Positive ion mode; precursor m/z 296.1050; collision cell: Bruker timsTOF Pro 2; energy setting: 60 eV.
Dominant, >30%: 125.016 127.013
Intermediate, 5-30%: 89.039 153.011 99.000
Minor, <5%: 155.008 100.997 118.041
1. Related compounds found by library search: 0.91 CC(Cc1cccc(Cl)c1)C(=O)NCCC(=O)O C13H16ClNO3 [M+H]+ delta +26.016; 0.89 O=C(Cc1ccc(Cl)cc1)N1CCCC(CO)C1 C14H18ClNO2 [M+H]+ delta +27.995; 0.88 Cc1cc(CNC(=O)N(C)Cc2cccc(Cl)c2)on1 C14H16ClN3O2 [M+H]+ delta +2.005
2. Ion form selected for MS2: [M+H]+
3. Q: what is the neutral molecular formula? C15H18ClNO3
4. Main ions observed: 153.011 C8H6ClO+; 125.016 C7H6Cl+; 99.000 C5H4Cl+; 89.039 C7H5+
5. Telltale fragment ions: 125.016 = chlorobenzyl
6. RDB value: 7
7. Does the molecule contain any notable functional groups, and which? amide; benzene ring; aryl chloride
8. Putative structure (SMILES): c12ccc(Cl)cc1C(C(=O)NCC1(CC)COC1)CO2
